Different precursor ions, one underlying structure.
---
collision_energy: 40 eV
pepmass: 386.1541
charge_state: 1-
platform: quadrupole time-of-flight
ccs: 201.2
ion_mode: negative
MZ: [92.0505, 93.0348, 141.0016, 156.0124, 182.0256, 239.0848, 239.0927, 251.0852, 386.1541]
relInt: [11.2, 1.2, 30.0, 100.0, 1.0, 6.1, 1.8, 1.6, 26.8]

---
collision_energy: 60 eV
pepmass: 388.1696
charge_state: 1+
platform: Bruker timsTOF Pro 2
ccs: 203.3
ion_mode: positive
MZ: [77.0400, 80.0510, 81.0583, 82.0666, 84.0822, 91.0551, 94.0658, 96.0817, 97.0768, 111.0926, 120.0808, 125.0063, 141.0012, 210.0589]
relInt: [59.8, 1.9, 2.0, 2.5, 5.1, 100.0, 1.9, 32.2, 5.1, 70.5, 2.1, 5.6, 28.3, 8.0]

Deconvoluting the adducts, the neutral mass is 387.1614 from 386.1541 as [M-H]-; 387.1623 from 388.1696 as [M+H]+.
{"formula": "C20H25N3O3S", "fragments": "from the [M-H]- precursor, 239.0848 C11H15N2O2S-, 156.0124 C6H6NO2S-, 141.0016 C6H5O2S-, 92.0505 C6H6N-", "smiles": "O=C(CN1CCC(NS(=O)(=O)c2ccccc2)CC1)NCc1ccccc1", "name": "2-(4-benzenesulfonamidopiperidin-1-yl)-N-benzylacetamide"}
